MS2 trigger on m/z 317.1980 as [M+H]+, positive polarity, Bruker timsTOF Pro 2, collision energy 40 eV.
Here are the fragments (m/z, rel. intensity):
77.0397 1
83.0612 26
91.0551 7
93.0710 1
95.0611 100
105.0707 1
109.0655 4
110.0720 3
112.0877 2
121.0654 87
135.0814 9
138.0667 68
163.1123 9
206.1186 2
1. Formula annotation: C17H24N4O2
2. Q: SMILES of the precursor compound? COc1cccc(C(C)(C)CNC(=O)NCc2ccnn2C)c1
